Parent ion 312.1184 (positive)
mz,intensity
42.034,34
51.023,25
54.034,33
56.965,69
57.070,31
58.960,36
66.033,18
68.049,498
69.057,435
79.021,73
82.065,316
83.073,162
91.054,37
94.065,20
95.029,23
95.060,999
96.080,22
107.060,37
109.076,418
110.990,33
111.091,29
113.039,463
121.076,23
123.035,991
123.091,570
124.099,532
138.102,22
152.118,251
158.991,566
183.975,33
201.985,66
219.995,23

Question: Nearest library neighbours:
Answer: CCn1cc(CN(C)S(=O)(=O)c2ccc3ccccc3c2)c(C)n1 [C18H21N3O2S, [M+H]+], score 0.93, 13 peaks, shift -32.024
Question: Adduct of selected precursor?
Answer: [M+H]+
Question: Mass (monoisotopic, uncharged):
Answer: 311.1104
Question: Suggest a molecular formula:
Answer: C14H18FN3O2S
Question: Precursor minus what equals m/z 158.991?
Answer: C8H15N3
Question: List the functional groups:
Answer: sulfonamide; benzene ring; pyrazole; aryl fluoride
Question: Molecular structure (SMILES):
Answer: CCn1cc(CN(C)S(=O)(=O)c2ccc(F)cc2)c(C)n1
Question: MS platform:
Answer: Orbitrap ID-X
Question: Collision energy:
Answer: NCE 60%
